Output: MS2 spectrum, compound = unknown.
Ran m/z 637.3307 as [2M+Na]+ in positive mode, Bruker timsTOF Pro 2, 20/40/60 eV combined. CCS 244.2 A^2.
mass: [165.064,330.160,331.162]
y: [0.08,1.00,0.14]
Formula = C16H22FN3O2
Smiles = O=C(CCNC(=O)N(Cc1ccccc1F)C1CC1)N(C)C
